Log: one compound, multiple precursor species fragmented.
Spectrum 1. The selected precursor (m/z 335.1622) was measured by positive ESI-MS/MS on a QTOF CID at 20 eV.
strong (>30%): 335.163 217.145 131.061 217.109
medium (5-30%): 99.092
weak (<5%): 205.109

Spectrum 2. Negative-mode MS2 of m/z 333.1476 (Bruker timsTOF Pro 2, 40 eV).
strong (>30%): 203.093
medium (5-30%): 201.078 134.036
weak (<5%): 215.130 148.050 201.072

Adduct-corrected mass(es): 334.1549 from 335.1622 as [M+H]+, 334.1549 from 333.1476 as [M-H]-.
Which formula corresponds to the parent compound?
C18H18N6O
Main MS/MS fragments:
from the [M+H]+ precursor, 217.145 C12H17N4+; 217.109 C11H13N4O+; 131.061 C8H7N2+; 99.092 C5H11N2+
Output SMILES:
N#Cc1c[nH]c(C(=O)N2CCN(Cc3nc4ccccc4[nH]3)CC2)c1
